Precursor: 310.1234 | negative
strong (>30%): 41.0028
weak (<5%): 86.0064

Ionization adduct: [M-H]-
State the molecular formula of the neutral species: C14H21N3O3S
Precursor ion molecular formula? C14H20N3O3S-
Assigned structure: C1CC(CNC(=O)c2ccno2)(N2CCOCC2)CCS1
Instrument: Orbitrap ID-X
Energy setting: 60% (normalized)
